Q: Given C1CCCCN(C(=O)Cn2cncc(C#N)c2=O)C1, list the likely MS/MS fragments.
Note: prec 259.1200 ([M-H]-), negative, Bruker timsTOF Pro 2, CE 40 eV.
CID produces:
103.0172 / 3%
105.0332 / 22%
106.0168 / 100%
107.0252 / 8% [C5H3N2O-]
117.0211 / 90%
118.0410 / 11%
119.0363 / 7%
120.0198 / 47%
120.0237 / 8%
131.0356 / 9%
143.0362 / 18%
146.0585 / 3%
157.0533 / 7% [C8H5N4-]
159.0670 / 4%
215.1340 / 4% [C12H15N4-]
Collision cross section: 162.2
